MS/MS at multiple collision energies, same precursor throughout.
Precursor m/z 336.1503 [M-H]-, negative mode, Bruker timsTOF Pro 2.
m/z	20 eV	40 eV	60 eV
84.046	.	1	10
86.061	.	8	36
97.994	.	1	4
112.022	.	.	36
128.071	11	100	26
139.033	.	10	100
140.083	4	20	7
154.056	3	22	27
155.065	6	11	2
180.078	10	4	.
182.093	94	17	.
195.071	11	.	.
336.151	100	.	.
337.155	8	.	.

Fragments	195.071 C8H11N4S-, 128.071 C6H10NO2-, 86.061 C4H8NO-
Formula	C15H23N5O2S
Smiles	CC(C)(C)c1cn2nc(NCCC(=O)N3CCOCC3)sc2n1
